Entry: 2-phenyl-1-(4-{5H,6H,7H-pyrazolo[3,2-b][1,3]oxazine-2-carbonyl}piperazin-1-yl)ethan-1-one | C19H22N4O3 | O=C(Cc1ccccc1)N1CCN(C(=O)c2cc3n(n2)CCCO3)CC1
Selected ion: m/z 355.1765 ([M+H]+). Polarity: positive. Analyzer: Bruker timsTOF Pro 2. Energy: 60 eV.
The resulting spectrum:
91.055(5) [C7H7+]; 93.045(4) [C5H5N2+]; 95.025(7) [C4H3N2O+]; 150.067(2) [C7H8N3O+]; 151.051(100) [C7H7N2O2+]
